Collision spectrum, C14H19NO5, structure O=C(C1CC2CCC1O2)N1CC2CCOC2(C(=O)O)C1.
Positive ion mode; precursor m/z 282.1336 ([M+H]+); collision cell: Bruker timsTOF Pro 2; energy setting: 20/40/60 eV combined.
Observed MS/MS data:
```text
- ion at 67.0541, 3.1 = C5H7+
- ion at 68.0496, 4.2 = C4H6N+
- ion at 77.0387, 20.1 = C6H5+
- ion at 79.0542, 32.2 = C6H7+
- ion at 81.0337, 20.1 = C5H5O+
- ion at 83.0490, 7.6 = C5H7O+
- ion at 84.0441, 2.7 = C4H6NO+
- ion at 95.0500, 2.8 = C6H7O+
- ion at 97.0652, 13.0 = C6H9O+
- ion at 112.0760, 29.0 = C6H10NO+
- ion at 125.0606, 11.7 = C7H9O2+
- ion at 158.0819, 100.0 = C7H12NO3+
- ion at 184.0606, 4.3 = C8H10NO4+
- ion at 264.1235, 4.4 = C14H18NO4+
- ion at 282.1339, 58.2 = C14H20NO5+
```
Ion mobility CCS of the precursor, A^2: 161.9
